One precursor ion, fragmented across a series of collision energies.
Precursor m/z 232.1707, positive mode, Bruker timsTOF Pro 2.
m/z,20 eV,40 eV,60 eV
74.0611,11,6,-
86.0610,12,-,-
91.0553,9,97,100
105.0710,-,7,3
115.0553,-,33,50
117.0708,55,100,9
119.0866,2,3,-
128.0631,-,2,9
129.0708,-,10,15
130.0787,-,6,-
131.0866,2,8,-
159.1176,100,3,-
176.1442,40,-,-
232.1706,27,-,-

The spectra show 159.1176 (C12H15+) as the strongest signal at low energy, with 91.0553 (C7H7+) taking its place at high energy.
{"adduct": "[M+H-H2O]+", "fragments": "176.1442 C12H18N+, 159.1176 C12H15+, 129.0708 C10H9+, 117.0708 C9H9+, 115.0553 C9H7+, 91.0553 C7H7+, 86.0610 C4H8NO+, 74.0611 C3H8NO+", "formula": "C15H23NO2", "smiles": "CCC(=O)NCC(C)(Cc1ccccc1)C(C)O"}
